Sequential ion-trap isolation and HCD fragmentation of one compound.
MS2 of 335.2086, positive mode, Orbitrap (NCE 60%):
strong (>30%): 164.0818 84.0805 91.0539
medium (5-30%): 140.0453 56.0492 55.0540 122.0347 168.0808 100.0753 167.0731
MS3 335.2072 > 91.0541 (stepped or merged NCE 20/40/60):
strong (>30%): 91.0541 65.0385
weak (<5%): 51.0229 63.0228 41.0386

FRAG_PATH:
C17H27N4O3+ -(C10H20N4O3)-> C7H7+
{"adduct": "[M+H]+", "formula": "C17H26N4O3", "smiles": "O=C(Nc1cc2n(n1)CCCC2)N1CCC(OC2CCOC2)CC1"}
